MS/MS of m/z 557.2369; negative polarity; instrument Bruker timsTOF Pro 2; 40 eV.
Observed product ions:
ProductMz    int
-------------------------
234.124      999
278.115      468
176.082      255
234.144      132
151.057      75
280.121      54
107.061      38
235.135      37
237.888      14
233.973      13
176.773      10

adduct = [2M-H]-
formula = C13H17N3O4
name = 2-[4-(2,4-dimethylpyrimidine-5-carbonyl)morpholin-3-yl]acetic acid
smiles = Cc1ncc(C(=O)N2CCOCC2CC(=O)O)c(C)n1
